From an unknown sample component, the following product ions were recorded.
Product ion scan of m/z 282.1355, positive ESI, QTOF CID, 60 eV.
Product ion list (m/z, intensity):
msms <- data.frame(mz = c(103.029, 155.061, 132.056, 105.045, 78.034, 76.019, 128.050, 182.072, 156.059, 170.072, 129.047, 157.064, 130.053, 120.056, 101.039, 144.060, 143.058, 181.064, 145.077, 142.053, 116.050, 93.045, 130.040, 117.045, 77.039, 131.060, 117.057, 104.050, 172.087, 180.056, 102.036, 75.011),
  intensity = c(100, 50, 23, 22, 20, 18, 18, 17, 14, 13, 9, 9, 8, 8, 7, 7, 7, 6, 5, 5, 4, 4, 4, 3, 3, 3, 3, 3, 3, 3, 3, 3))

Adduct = [M+H]+
Formula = C15H15N5O
Name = 2-[3-(3-cyclopropyl-1,2,4-oxadiazol-5-yl)pyrrolidin-1-yl]pyridine-3-carbonitrile
Smiles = N#Cc1cccnc1N1CCC(c2nc(C3CC3)no2)C1
